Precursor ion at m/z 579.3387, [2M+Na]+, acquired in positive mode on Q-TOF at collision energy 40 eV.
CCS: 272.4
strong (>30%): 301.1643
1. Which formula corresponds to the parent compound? C14H22N4O2
2. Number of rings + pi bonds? 6
